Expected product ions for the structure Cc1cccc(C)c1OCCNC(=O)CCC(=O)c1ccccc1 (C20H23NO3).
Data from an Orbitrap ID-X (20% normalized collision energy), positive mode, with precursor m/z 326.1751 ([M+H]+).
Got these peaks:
161.060	100
166.123	7
204.102	13
308.165	6
326.174	2
